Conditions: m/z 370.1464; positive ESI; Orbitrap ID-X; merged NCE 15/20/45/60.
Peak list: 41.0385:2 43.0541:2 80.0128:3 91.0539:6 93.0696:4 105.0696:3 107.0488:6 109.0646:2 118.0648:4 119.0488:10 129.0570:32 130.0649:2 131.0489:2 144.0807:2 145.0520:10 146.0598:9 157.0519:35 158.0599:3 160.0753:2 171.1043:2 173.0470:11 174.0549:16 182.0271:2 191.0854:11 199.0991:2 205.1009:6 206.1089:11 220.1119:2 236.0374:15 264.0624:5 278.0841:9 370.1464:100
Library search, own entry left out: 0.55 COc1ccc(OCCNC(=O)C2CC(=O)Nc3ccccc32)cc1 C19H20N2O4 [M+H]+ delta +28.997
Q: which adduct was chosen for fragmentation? [M+H]+
Which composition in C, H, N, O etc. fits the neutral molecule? C21H23NO3S
Major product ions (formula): 236.0374 C11H10NO3S+; 206.1089 C16H14+; 191.0854 C15H11+
List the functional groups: lactam, sulfone, benzene ring
What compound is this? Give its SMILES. CCCN1CC(c2ccc(S(C)(=O)=O)cc2)=C(c2ccc(C)cc2)C1=O
Putative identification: Imrecoxib
